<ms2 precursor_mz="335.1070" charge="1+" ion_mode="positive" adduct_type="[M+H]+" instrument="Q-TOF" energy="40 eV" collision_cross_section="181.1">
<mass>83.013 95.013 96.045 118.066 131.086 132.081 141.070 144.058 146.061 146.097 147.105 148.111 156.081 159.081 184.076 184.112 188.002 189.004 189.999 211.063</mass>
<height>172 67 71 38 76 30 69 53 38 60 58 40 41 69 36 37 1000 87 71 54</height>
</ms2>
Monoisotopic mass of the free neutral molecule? 334.0987
Which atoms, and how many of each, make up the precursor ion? C16H19N2O4S+
The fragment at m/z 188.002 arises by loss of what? C10H13N
Formula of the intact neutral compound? C16H18N2O4S
Degree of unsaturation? 9
Any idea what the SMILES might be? O=C(c1coc(S(=O)(=O)NC)c1)N1CCc2cccc(CC)c21
